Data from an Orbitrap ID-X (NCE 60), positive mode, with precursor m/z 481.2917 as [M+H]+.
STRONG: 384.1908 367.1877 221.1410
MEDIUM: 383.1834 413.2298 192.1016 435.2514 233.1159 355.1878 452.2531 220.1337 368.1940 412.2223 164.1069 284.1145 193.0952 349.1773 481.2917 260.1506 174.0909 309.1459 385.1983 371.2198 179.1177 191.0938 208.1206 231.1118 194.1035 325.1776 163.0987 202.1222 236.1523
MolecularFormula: C26H36N6O3
Canonical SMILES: CCOc1cc(N2CCC(O)CC2)ccc1Nc1ncc2c(n1)N(C1CCCC1)CCC(=O)N2C
Can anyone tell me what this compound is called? Mps1-IN-2
